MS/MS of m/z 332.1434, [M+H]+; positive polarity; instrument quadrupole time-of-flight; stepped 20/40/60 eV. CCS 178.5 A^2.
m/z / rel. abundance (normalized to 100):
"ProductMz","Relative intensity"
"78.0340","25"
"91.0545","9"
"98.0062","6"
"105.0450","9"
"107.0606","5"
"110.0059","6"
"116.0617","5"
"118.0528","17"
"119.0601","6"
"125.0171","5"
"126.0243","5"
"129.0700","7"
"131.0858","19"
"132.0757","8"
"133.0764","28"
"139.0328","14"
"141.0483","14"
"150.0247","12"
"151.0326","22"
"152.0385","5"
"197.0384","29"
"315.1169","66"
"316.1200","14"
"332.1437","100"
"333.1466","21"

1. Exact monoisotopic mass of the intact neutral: 331.1354
2. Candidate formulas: C17H21N3O2S (+2.0 ppm), C9H26ClN7S2 (-5.6 ppm), C17H18FN3O3 (+8.8 ppm); 53 CHNOPSFCl formulas within 10 ppm
3. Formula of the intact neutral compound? C17H21N3O2S
4. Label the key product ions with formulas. 315.1169 C17H19N2O2S+; 133.0764 C8H9N2+; 78.0340 C5H4N+
5. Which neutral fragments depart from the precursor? H3N (ammonia) to 315.1169
6. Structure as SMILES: Cc1ccccc1C1CCN(c2ncccc2S(N)(=O)=O)CC1
